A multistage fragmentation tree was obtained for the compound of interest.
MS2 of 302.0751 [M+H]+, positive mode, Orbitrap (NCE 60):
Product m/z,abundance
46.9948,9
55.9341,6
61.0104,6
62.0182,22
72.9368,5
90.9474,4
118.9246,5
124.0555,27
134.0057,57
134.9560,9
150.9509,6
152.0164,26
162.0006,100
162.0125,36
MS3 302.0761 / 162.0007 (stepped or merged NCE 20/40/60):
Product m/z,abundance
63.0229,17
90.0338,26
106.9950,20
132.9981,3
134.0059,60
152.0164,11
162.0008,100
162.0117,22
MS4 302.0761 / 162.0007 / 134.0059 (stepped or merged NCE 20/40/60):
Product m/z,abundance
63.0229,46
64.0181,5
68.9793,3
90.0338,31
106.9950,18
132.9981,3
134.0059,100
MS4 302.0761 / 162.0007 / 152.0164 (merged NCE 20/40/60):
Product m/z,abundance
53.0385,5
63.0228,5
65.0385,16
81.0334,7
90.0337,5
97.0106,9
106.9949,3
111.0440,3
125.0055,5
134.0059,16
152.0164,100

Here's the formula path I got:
C15H13FN3OS+, minus C7H9FN2 gives C8H4NOS+, minus CO gives C7H4NS+
Question: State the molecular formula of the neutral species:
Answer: C15H12FN3OS
Question: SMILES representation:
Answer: CC(NC(=O)c1ccc2ncsc2c1)c1ncccc1F
